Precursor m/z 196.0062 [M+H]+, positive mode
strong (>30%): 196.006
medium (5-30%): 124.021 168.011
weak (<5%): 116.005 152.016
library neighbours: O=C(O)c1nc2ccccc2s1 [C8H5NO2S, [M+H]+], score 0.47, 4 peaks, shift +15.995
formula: C8H5NO3S
precursor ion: C8H6NO3S+
neutral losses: CO (carbon monoxide) to 168.011
groups: carboxylic acid; furan; thiazole
name: 2-(furan-3-yl)-1,3-thiazole-5-carboxylic acid
smiles: O=C(O)c1cnc(-c2ccoc2)s1
instrument: Orbitrap ID-X
collision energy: 20% (normalized)
